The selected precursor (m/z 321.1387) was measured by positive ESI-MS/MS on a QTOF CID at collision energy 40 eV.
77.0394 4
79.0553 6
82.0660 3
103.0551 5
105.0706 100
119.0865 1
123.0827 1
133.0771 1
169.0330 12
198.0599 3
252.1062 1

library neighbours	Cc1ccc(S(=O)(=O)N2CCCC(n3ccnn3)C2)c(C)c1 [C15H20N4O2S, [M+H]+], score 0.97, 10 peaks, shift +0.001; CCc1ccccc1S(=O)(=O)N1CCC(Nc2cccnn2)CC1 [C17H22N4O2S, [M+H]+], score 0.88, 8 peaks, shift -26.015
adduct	[M+H]+
candidate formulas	C23H16N2 (+0.2 ppm), C15H20N4O2S (+2.3 ppm), C19H22ClFO (-9.1 ppm); 50 CHNOPSFCl formulas within 10 ppm
formula	C15H20N4O2S
fragments	169.0330 C8H9O2S+; 105.0706 C8H9+; 103.0551 C8H7+; 77.0394 C6H5+
smiles	Cc1ccc(C)c(S(=O)(=O)N2CCCC(n3ccnn3)C2)c1
